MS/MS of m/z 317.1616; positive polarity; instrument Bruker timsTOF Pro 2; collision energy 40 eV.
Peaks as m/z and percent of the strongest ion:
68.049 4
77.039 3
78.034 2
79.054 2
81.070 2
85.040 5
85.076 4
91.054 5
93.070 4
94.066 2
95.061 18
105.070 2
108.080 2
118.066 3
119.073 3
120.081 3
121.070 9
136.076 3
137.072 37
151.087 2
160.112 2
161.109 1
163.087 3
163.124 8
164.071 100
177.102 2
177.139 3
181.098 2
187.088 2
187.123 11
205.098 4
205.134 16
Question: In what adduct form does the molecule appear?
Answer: [M+H]+
Question: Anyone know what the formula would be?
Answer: C16H20N4O3
Question: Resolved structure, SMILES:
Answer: Cc1nc(C2(NC(=O)c3noc4c3CCCCC4)CCC2)no1
